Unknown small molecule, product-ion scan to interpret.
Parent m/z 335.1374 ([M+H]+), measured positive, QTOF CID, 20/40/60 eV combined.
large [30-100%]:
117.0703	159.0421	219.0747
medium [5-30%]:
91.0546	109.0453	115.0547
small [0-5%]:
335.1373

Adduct [M+H]+ -> M = 335.1374 - 1.0073 = 334.1301 Da
Got 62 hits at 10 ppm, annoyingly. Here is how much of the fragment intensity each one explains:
C13H15FN8O2 -0.2 ppm, 100%
C15H18F4N2O2 -0.9 ppm, 100%
C18H17F3N2O +2.5 ppm, 100%
C16H22F3O2P -2.5 ppm, 100%
C10H16F2N8O3 -3.6 ppm, 100%
In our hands C18H17F3N2O and C13H15FN8O2 covered the product ions equally; we went with C18H17F3N2O (+2.5 ppm, RDBE 10).
Explained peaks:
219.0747 C9H10F3N2O+, loss of C9H8
159.0421 C8H6F3+, loss of C10H12N2O
117.0703 C9H9+, loss of C9H9F3N2O
115.0547 C9H7+, loss of C9H11F3N2O
91.0546 C7H7+, loss of C11H11F3N2O; benzyl/tropylium
Fragment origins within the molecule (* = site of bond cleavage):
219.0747 *NC(=O)NCc1ccc(C(F)(F)F)cc1
159.0421 *Cc1ccc(C(F)(F)F)cc1
117.0703 *C1CCc2ccccc21
115.0547 *C1CCc2ccccc21
What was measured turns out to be O=C(NCc1ccc(C(F)(F)F)cc1)NC1CCc2ccccc21, i.e. C18H17F3N2O.
